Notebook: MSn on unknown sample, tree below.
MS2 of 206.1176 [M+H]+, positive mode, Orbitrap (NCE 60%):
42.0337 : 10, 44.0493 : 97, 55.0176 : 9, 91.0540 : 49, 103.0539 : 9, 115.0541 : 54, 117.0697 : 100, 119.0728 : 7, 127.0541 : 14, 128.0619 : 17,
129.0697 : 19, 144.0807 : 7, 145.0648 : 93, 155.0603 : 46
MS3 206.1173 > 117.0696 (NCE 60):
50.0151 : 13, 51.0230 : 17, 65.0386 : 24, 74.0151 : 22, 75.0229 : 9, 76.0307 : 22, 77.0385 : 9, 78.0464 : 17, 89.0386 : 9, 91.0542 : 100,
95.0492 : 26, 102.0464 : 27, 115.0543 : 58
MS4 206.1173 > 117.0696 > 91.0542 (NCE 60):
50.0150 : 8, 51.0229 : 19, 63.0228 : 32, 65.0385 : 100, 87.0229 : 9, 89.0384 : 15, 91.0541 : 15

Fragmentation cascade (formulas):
C12H16NO2+ -(C3H7NO2)-> C9H9+ -(C2H2)-> C7H7+
What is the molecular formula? C12H15NO2. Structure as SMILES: CN1CC(C(=O)O)C(c2ccccc2)C1.
